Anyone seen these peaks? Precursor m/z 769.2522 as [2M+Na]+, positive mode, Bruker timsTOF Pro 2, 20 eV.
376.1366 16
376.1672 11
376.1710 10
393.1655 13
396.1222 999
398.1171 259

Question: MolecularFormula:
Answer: C18H20ClN5O2
